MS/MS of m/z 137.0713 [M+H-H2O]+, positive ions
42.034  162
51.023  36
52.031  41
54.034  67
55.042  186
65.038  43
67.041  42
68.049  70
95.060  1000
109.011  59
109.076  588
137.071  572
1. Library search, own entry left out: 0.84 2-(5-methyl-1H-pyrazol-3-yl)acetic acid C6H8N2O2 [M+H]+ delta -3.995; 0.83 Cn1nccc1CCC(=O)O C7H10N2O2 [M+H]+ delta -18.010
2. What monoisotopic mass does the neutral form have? 154.0742
3. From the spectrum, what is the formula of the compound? C7H10N2O2
4. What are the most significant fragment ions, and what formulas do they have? 109.076 C6H9N2+, 95.060 C5H7N2+
5. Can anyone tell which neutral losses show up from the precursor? CO (carbon monoxide) to 109.076
6. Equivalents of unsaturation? 4
7. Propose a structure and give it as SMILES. C(CC(=O)O)c1ccn(C)n1
8. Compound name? 3-(1-methyl-1H-pyrazol-3-yl)propanoic acid
9. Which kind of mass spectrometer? Orbitrap ID-X, MSn scans merged into one pseudo-MS2
10. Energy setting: merged NCE 20/30/40/60
